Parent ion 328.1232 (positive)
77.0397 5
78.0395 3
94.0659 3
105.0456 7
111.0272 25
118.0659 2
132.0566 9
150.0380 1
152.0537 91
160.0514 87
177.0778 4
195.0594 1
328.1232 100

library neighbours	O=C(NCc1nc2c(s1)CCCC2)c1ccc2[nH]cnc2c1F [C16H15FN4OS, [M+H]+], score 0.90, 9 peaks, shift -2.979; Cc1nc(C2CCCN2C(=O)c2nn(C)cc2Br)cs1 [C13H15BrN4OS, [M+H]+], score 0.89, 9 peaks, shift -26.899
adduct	[M+H]+
neutral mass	327.1154
candidate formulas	C16H17N5OS (+1.7 ppm), C15H19ClFN3O2 (+2.9 ppm), C12H19F2NO7 (+9.1 ppm), C14H27Cl2NOS (-9.5 ppm); 50 CHNOPSFCl formulas within 10 ppm
formula	C16H17N5OS
fragments	177.0778 C8H9N4O+; 160.0514 C8H6N3O+; 152.0537 C8H10NS+; 132.0566 C7H6N3+; 111.0272 C6H7S+
smiles	Cc1ccn2ncc(C(=O)NC3CCCc4nc(C)sc43)c2n1
name	5-methyl-N-(2-methyl-4,5,6,7-tetrahydro-1,3-benzothiazol-7-yl)pyrazolo[1,5-a]pyrimidine-3-carboxamide
instrument	Bruker timsTOF Pro 2
collision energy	stepped 20/40/60 eV
ccs	178.2
